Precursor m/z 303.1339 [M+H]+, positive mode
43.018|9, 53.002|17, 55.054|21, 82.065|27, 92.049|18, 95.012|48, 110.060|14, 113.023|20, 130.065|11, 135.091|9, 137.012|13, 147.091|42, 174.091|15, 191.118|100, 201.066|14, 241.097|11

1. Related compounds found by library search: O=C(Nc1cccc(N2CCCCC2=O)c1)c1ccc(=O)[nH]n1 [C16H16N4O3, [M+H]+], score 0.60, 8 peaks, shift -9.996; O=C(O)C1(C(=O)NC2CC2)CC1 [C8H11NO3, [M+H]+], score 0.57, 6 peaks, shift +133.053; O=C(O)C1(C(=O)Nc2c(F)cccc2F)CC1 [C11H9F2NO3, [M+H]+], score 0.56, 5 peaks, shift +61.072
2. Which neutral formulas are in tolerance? C16H18N2O4 (-0.1 ppm), C12H22F3O3P (+2.5 ppm), C10H24Cl2N4O2 (-3.3 ppm), C13H19FN2O5 (-3.9 ppm); 20 CHNOPSFCl formulas within 5 ppm
3. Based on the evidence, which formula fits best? C16H18N2O4
4. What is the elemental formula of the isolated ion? C16H19N2O4+
5. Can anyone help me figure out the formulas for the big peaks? 191.118 C11H15N2O+; 147.091 C9H11N2+; 95.012 C5H3O2+
6. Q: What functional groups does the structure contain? carboxylic acid; amide; lactam; benzene ring
7. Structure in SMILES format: O=C1CCCCN1c1cccc(NC(=O)C2(C(=O)O)CC2)c1
8. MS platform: Orbitrap ID-X
9. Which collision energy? 60% (normalized)
